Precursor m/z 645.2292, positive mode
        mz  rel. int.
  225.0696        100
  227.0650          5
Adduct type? [2M+H]+. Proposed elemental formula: C14H18N4O3S. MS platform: Bruker timsTOF Pro 2. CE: 60 eV. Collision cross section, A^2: 232.6.
